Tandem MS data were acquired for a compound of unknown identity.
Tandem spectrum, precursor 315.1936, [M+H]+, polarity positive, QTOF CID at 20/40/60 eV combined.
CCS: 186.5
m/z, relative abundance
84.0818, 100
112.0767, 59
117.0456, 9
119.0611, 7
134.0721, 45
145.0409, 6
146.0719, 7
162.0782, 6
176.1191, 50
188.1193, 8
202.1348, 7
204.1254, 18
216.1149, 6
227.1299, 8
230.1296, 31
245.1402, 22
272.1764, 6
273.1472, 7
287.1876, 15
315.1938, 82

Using [M+H]+, the arithmetic 315.1936 - 1.0073 gives 314.1863 Da for M.
23 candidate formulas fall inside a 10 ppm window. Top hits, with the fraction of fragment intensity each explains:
C13H23FN6O2 -1.0 ppm, 69%
C16H22N6O +2.6 ppm, 100%
C14H27N4O2P -2.7 ppm, 74%
C15H26N2O5 +6.8 ppm, 70%
Result: C16H22N6O explains the most MS/MS signal at +2.6 ppm, RDBE 9.
The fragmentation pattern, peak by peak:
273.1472 C13H17N6O+, loss of propene (C3H6)
204.1254 C10H14N5+, loss of C6H9NO
162.0782 C7H8N5+, loss of C9H15NO
112.0767 C6H10NO+, loss of C10H13N5
84.0818 C5H10N+, loss of C11H13N5O; tetrahydropyridinium (piperidine type)
Structural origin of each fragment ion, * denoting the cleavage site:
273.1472 *n1nnnc1-c1cccc(NC(=O)C2CCCNC2)c1
204.1254 *Nc1cccc(-c2nnnn2C(C)C)c1
162.0782 *Nc1cccc(-c2nnnn2*)c1
112.0767 *C(=O)C1CCCNC1
We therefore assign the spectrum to CC(C)n1nnnc1-c1cccc(NC(=O)C2CCCNC2)c1, a compound of formula C16H22N6O.
